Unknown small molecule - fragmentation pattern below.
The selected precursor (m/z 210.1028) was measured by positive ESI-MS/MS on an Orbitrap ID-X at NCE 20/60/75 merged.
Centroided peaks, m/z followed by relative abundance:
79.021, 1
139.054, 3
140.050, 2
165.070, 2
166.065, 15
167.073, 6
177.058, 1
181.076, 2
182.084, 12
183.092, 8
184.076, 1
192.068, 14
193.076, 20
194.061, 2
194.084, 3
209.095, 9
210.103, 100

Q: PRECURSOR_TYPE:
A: [M+H]+
Q: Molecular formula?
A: C13H11N3
Q: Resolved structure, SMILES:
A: Nc1ccc2cc3ccc(N)cc3nc2c1
Q: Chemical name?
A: Proflavine
